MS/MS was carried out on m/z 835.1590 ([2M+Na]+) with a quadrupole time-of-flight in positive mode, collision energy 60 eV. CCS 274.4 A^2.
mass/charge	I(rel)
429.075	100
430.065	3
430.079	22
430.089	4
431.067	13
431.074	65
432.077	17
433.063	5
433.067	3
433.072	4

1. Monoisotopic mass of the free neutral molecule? 406.0851
2. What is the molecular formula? C20H20Cl2N2O3
3. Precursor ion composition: C40H40Cl4N4NaO6+
4. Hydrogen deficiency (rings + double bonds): 11
